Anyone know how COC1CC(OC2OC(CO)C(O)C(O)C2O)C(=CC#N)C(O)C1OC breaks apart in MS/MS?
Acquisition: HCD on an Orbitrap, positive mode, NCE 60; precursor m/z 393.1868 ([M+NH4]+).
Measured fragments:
45.0333 (166) "C2H5O+"
59.0488 (235) "C3H7O+"
61.0281 (593) "C2H5O2+"
74.0359 (268) "C3H6O2+"
79.0537 (156) "C6H7+"
85.0280 (378) "C4H5O2+"
88.0514 (121) "C4H8O2+"
89.0594 (365) "C4H9O2+"
95.0486 (181) "C6H7O+"
104.0491 (999) "C7H6N+"
105.0331 (152) "C7H5O+"
109.0281 (127) "C6H5O2+"
109.0644 (204) "C7H9O+"
122.0595 (106) "C7H8NO+"
124.0390 (129) "C6H6NO2+"
132.0441 (467) "C8H6NO+"
133.0279 (107) "C8H5O2+"
136.0752 (98) "C8H10NO+"
137.0594 (191) "C8H9O2+"
165.0544 (289) "C9H9O3+"
